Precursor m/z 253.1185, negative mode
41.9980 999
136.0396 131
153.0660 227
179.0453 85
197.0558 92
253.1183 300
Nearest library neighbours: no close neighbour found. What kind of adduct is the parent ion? [M-H]-. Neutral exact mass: 254.1267. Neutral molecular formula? C12H18N2O4. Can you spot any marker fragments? 41.9980 = cyanate. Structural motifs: lactam; ketone; carbamate. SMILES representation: CC(C)(C)OC(=O)N1CC2(CC(=O)CC(=O)N2)C1. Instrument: Orbitrap ID-X. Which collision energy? NCE 30.
